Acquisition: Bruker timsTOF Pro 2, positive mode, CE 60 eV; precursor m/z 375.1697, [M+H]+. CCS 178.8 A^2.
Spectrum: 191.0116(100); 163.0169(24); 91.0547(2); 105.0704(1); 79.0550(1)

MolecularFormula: C18H22F4N2O2
Identify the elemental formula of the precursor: C18H23F4N2O2+
Major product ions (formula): 191.0116 C8H3F4O+, 163.0169 C7H3F4+
Proposed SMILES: NC1CCOC(C2CCN(C(=O)c3cccc(C(F)(F)F)c3F)CC2)C1
